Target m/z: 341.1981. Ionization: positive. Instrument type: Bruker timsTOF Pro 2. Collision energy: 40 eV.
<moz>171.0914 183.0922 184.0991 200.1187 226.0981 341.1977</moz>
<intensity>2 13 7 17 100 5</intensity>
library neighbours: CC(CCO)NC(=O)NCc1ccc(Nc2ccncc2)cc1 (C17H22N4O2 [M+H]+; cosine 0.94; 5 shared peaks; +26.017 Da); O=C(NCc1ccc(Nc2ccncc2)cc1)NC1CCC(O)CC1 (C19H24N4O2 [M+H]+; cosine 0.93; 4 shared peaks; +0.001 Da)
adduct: [M+H]+
formula: C19H24N4O2
precursor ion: C19H25N4O2+
rdbe: 10
smiles: O=C(NCc1ccc(Nc2ccncc2)cc1)NCC1CCOCC1
